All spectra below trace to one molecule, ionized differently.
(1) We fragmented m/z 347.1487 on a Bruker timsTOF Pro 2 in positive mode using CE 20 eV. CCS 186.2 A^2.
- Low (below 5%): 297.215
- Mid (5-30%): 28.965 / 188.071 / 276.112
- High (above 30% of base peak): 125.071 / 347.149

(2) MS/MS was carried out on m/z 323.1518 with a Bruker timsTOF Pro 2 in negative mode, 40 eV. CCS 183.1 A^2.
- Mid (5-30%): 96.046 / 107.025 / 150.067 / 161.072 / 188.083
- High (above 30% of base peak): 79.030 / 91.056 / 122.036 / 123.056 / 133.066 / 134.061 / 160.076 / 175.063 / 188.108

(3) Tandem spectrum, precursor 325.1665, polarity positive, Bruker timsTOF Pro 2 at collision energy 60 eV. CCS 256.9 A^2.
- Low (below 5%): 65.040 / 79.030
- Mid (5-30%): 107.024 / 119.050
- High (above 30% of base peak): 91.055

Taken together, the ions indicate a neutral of 324.1595 from 347.1487 as [M+Na]+, 324.1591 from 323.1518 as [M-H]-, 324.1592 from 325.1665 as [M+H]+.
Q: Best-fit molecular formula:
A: C18H20N4O2
Q: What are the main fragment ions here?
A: from the [M+H]+ precursor, 119.050 C8H7O+; 107.024 C5H3N2O+; 91.055 C7H7+
Q: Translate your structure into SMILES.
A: Cc1ccccc1C(=O)NC1CCN(C(=O)c2cncnc2)CC1
